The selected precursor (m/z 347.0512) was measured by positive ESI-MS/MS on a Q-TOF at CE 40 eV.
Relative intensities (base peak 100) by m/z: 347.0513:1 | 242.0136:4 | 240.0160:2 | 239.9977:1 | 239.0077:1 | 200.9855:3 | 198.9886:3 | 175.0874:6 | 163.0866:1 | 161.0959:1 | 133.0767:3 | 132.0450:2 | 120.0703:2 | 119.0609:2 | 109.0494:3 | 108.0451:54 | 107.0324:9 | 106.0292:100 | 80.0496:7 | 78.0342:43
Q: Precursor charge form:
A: [M+H]+
Q: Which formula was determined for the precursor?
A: C15H16BrN4O+
Q: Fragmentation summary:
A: 175.0874 C10H11N2O+, 108.0451 C6H6NO+, 106.0292 C6H4NO+, 80.0496 C5H6N+, 78.0342 C5H4N+
Q: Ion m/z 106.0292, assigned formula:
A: C6H4NO+
Q: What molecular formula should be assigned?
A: C15H15BrN4O
Q: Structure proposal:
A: O=C(c1cccnc1)N1CCN(c2cncc(Br)c2)CC1
Q: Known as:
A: 1-(5-bromopyridin-3-yl)-4-(pyridine-3-carbonyl)piperazine
